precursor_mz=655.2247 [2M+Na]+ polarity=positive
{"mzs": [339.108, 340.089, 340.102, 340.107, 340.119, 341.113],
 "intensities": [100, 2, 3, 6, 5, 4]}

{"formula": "C15H16N4O4", "instrument": "Bruker timsTOF Pro 2", "collision_energy": "40 eV", "ccs": "249.0"}
